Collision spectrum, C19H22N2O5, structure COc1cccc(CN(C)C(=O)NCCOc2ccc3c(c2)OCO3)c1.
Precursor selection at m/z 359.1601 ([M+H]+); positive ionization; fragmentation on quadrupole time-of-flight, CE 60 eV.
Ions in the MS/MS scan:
(121.0652;1.00) (91.0547;0.43) (77.0392;0.10) (106.0419;0.06) (78.0469;0.06)
Collision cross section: 186.6
